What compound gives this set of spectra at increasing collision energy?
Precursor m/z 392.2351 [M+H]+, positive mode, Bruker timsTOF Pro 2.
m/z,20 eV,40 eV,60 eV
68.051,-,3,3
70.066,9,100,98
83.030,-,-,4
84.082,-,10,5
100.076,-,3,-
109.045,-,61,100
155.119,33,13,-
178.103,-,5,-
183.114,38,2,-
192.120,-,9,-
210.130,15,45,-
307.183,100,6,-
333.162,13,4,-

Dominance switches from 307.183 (C17H24FN2O2+) to 109.045 (C7H6F+) across the collision energy range.
FRAGMENTS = 333.162 C18H22FN2O3+; 307.183 C17H24FN2O2+; 210.130 C12H17FNO+; 155.119 C8H15N2O+; 109.045 C7H6F+; 84.082 C5H10N+; 70.066 C4H8N+
FORMULA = C21H30FN3O3
SMILES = CC(C)NC(=O)N1CCCC1C(=O)N1CCC(OCc2ccc(F)cc2)CC1
